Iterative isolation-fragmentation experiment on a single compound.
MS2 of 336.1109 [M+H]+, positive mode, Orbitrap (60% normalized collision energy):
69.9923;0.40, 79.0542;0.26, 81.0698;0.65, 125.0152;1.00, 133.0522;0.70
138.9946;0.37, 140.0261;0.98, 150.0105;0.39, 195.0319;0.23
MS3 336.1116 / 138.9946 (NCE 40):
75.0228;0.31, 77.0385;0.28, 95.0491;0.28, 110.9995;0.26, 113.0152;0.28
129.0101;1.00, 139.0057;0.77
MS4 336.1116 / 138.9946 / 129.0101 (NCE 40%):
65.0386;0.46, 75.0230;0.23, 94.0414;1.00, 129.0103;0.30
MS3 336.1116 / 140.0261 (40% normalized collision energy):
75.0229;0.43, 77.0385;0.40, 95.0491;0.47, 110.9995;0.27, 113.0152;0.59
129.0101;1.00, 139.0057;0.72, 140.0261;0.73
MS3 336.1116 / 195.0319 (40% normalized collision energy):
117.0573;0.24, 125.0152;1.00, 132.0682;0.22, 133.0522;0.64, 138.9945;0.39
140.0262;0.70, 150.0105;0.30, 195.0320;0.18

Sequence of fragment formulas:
C16H19ClN3O3+, minus C7H11NO2 gives C9H8ClN2O+
1. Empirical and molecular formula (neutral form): C16H18ClN3O3
2. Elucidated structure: O=C(Nc1cc(-c2cccc(Cl)c2)on1)NC1CCC(O)CC1
